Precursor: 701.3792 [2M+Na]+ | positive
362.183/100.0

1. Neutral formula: C20H25N3O2
2. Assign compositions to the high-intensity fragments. 362.183 C20H25N3NaO2+
3. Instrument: Bruker timsTOF Pro 2
4. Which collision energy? 60 eV
5. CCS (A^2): 275.2
